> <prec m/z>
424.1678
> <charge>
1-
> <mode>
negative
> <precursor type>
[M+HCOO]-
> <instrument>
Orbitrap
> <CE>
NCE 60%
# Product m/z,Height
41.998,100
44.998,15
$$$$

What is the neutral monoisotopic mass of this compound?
379.1696
Formula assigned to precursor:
C23H23FN3O4-
Top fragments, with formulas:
41.998 CNO-
Formula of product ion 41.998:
CNO-
Mass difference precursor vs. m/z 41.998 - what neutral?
C22H23FN2O3
Any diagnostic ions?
41.998 = cyanate
From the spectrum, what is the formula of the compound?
C22H22FN3O2
rdbe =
13
Which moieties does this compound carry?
urea; benzene ring; pyridine; piperidine; aryl fluoride
Annotation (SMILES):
O=C(NCc1c[nH]c(=O)c2ccccc12)N1CCCCC1c1ccc(F)cc1
